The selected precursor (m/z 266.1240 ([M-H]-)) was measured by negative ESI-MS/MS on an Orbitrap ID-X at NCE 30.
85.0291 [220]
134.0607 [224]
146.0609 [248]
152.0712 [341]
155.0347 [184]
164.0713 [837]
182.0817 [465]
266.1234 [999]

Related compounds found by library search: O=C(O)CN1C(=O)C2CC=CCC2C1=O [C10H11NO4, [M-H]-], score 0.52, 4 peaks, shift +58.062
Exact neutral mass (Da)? 267.1318
Candidate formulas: C11H20ClF2N3 (-0.4 ppm), C10H21NO7 (-2.0 ppm), C9H16F3N5O (+2.2 ppm), C11H22FNO3S (+3.1 ppm); 5 CHNOPSFCl formulas within 5 ppm
Assigned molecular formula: C10H21NO7
Note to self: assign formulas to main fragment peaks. 182.0817 C9H12NO3-; 155.0347 C7H7O4-; 152.0712 C8H10NO2-; 85.0291 C4H5O2-
Predicted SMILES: OC1C(O)C(NC(CO)CO)CC(O)(CO)C1O
Identify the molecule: voglibose
